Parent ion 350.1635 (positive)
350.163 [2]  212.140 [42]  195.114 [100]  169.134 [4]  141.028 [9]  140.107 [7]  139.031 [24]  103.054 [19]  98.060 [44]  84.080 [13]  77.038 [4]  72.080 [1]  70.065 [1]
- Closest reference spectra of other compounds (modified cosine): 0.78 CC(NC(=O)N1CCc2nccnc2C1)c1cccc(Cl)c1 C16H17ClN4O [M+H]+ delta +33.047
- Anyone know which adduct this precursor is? [M+H]+
- What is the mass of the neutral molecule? 349.1557
- What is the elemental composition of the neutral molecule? C18H24ClN3O2
- Assign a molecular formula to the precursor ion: C18H25ClN3O2+
- Identify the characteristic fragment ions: 77.038 = phenyl
- Structure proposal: CC(NC(=O)N1CCC(C(=O)N2CCCC2)C1)c1ccc(Cl)cc1
- Which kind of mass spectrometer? Bruker timsTOF Pro 2
- Which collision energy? stepped 20/40/60 eV
- Collision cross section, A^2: 180.9
